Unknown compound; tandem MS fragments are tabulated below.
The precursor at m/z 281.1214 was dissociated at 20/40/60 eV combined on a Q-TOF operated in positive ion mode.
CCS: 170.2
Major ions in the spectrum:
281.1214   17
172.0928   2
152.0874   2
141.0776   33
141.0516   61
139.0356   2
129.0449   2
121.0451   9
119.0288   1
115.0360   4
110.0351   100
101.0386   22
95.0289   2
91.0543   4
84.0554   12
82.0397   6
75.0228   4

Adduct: [M+H]+
Neutral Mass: 280.1136
Precursor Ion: C13H15F2N4O+
Fragments: 141.0776 C5H9N4O+; 141.0516 C8H7F2+; 110.0351 C4H4N3O+
Formula: C13H14F2N4O
Rdbe: 8
Groups: urea, benzene ring, pyrazole, aryl fluoride
Smiles: CC(c1ccc(F)c(F)c1)N(C)C(=O)Nc1cn[nH]c1
